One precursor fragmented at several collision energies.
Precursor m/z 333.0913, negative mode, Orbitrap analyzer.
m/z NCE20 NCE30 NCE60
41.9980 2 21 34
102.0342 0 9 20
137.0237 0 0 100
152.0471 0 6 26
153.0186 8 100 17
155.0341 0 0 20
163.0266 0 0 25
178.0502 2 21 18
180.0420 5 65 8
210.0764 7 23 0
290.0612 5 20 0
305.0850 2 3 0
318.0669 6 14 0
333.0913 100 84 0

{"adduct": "[M-H]-", "formula": "C16H18N2O4S", "smiles": "COc1cc(C(=O)NN=Cc2ccsc2C)cc(OC)c1OC", "name": "3,4,5-trimethoxy-N'-[(2-methyl-3-thienyl)methylene]benzohydrazide"}
